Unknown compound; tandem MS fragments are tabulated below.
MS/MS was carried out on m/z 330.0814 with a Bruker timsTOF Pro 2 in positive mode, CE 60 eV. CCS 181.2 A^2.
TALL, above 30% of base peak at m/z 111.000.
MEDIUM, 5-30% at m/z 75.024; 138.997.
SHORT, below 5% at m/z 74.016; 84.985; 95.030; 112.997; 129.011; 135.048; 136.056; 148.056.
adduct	[M+H]+
formula	C17H13ClFN3O
smiles	Cc1c(NC(=O)c2cccc(Cl)c2)cnn1-c1ccccc1F
